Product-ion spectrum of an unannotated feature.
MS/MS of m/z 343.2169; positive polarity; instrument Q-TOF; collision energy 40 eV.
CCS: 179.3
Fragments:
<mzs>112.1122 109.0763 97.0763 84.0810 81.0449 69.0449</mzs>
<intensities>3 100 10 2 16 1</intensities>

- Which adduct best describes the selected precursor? [M+H]+
- Calculate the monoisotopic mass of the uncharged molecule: 342.2089
- Note: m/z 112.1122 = C7H14N+
- Neutral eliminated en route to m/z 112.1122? C9H17N3O2S
- Predicted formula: C16H30N4O2S
- Can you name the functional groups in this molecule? secondary amine; sulfonamide; piperidine; imidazole
- Structure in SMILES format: CCC1CN(S(=O)(=O)C(C)C)CCC1NCc1nccn1CC
